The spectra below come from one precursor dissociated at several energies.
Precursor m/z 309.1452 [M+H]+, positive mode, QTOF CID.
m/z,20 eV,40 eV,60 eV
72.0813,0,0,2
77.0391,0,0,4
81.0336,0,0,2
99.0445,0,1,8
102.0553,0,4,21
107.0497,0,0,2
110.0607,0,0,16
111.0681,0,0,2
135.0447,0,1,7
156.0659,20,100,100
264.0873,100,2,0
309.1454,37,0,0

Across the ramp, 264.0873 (C13H14NO5+) is the base peak at the low end and 156.0659 (C7H10NO3+) at the high end.
formula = C15H20N2O5
name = 2-[1-(2,3-dihydro-1,4-benzodioxin-2-yl)-N-[2-(dimethylamino)ethyl]formamido]acetic acid
smiles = CN(C)CCN(CC(=O)O)C(=O)C1COc2ccccc2O1
